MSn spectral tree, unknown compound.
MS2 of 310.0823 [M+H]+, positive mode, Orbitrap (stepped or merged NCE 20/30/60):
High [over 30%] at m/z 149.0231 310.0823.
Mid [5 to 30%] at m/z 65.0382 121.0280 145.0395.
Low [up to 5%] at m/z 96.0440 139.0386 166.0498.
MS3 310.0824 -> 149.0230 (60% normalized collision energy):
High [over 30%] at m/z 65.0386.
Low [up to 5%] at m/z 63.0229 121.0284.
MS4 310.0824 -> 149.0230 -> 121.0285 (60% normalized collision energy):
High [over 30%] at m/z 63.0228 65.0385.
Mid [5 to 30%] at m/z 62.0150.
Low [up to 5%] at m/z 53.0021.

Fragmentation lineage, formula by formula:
C16H12N3O4+ -(C8H7N3O)-> C8H5O3+ -(CO)-> C7H5O2+
1. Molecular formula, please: C16H11N3O4
2. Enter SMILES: O=C(Nc1cc(-c2ccccn2)no1)c1ccc2c(c1)OCO2
3. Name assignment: N-[3-(PYRIDIN-2-YL)-1,2-OXAZOL-5-YL]-2H-1,3-BENZODIOXOLE-5-CARBOXAMIDE
